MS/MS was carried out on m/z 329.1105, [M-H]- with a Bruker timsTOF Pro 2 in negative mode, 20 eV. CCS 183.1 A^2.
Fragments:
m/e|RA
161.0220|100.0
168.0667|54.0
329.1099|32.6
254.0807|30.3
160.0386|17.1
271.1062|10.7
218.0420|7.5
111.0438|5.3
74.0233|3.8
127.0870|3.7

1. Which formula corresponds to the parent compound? C15H17F3N2O3
2. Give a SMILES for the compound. NC(=O)C1CCCC1NC(=O)COc1cccc(C(F)(F)F)c1
